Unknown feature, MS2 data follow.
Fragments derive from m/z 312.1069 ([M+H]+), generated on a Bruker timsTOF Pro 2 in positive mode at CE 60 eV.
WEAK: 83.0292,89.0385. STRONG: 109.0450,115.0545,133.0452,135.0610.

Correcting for [M+H]+, the parent compound comes out at 312.1069 - 1.0073 = 311.0996 Da.
Formula: C15H18FNO3S, +1.5 ppm, RDBE 7 (one of 42 candidates at 10 ppm).
Fragment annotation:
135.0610 C9H8F+, loss of C6H11NO3S
133.0452 C9H6F+, loss of C6H13NO3S
115.0545 C9H7+, loss of C6H12FNO3S
109.0450 C7H6F+, loss of C8H13NO3S; fluorobenzyl
Structural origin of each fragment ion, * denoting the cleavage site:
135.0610 *C1(c2ccc(F)cc2)CC1
133.0452 *C1(c2ccc(F)cc2)CC1
115.0545 *c1ccc(C2(*)CC2)cc1
Output: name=N-[(1,1-dioxo-1lambda6-thiolan-3-yl)methyl]-1-(4-fluorophenyl)cyclopropane-1-carboxamide; formula=C15H18FNO3S; smiles=O=C(NCC1CCS(=O)(=O)C1)C1(c2ccc(F)cc2)CC1
